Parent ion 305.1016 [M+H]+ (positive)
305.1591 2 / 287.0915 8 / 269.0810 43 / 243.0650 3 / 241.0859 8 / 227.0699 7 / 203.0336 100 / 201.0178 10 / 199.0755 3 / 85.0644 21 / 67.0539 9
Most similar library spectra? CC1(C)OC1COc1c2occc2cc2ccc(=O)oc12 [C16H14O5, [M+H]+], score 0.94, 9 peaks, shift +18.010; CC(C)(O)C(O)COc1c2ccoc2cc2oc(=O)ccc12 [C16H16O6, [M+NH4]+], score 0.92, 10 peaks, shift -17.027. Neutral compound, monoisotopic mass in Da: 304.0947. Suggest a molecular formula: C16H16O6. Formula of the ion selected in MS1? C16H17O6+. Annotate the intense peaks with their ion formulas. 269.0810 C16H13O4+, 203.0336 C11H7O4+, 201.0178 C11H5O4+, 85.0644 C5H9O+, 67.0539 C5H7+. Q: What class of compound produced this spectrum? Furanocoumarins. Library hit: Heraclenol. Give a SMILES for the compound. CC(C)(O)C(O)COc1c2occc2cc2ccc(=O)oc12. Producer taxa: Skimmia laureola, Rhadinothamnus rudis, among others. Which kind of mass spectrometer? Orbitrap ID-X. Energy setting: NCE 20%.
